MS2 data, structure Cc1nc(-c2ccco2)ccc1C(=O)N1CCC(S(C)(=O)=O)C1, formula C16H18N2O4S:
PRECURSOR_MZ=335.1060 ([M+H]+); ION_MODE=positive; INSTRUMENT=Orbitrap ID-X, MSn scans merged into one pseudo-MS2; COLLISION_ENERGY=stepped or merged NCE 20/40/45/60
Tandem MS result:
s (above 30% of base peak) | 95.0491 103.0541 130.0650 158.0599 159.0677 186.0549 255.1128 335.1056
m (5-30%) | 51.0229 77.0385 131.0490 188.0706 215.0816
w (below 5%) | 70.0650 102.0463 104.0494
